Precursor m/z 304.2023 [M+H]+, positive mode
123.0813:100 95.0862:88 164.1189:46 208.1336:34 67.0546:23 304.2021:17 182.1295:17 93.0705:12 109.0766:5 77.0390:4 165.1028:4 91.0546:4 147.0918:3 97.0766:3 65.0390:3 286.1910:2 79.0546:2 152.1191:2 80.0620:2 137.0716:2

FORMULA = C17H25N3O2
SMILES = Cc1c(C2OCCC2NC(=O)C2=CCCCCC2)cnn1C
INSTRUMENT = Bruker timsTOF Pro 2
COLLISION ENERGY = stepped 20/40/60 eV
CCS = 180.8
